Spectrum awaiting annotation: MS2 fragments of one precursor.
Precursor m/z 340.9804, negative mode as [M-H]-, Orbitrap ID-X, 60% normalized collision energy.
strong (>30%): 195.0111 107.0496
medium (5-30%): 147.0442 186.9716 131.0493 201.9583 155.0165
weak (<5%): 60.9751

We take [M-H]-, so the intact neutral weighs 340.9804 + 1.0073 = 341.9877 Da.
Q: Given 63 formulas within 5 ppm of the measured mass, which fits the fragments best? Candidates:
C12H8FN2O5PS +0.3 ppm, 100%
C10H11FO8S2 -0.8 ppm, 100%
C9H13Cl2N4O2PS +0.8 ppm, 100%
C14H12ClO4PS -1.7 ppm, 100%
C15H12Cl2O3S -2.2 ppm, 100%
Both C15H12Cl2O3S and C10H11FO8S2 account for the product ions equally. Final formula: C15H12Cl2O3S (-2.2 ppm, RDBE 9).
Top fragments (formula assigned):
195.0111 C9H7O3S-, loss of C6H4Cl2
186.9716 C8H5Cl2O-, loss of C7H6O2S
155.0165 C7H7O2S-, loss of C8H4Cl2O
60.9751 CHOS-, loss of C14H10Cl2O2
Annotated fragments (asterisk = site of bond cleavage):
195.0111 *C(=O)CS(=O)(=O)c1ccc(C)cc1
186.9716 *CC(=O)c1ccc(Cl)c(Cl)c1
155.0165 *S(=O)(=O)c1ccc(C)cc1
Solution: 1-(3,4-dichlorophenyl)-2-[(4-methylphenyl)sulfonyl]ethanone (C15H12Cl2O3S), SMILES Cc1ccc(S(=O)(=O)CC(=O)c2ccc(Cl)c(Cl)c2)cc1.
